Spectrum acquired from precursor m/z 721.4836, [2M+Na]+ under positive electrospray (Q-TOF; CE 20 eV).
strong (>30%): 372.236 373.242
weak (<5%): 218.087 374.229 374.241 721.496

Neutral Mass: 349.2478
Formula: C18H31N5O2
Fragments: 372.236 C18H31N5NaO2+
